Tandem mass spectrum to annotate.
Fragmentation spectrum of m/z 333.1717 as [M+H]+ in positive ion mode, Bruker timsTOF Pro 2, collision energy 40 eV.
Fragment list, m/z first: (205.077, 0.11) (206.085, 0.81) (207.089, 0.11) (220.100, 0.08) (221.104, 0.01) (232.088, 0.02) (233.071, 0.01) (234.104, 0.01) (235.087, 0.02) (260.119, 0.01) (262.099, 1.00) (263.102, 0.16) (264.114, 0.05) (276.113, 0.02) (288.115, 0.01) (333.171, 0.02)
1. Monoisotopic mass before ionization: 332.1637
2. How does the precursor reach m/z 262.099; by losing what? C4H9N
3. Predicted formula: C20H20N4O
4. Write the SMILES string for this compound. CN(C)C1CN(C(=O)c2cc(-c3ccncc3)nc3ccccc23)C1
